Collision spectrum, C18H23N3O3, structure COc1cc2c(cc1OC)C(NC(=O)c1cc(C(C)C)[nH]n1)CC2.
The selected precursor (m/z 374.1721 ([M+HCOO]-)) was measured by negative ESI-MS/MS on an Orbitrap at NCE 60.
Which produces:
40.019	4	C2H2N-
41.998	9	CNO-
44.998	44
52.019	6	C3H2N-
65.014	11	C3HN2-
67.030	8	C3H3N2-
81.045	19
109.077	100	C6H9N2-
130.066	6	C9H8N-
152.082	11	C7H10N3O-
161.047	14	C9H7NO2-
162.055	16	C9H8NO2-
176.071	36	C10H10NO2-
190.087	6	C11H12NO2-
298.120	6
328.166	3	C18H22N3O3-
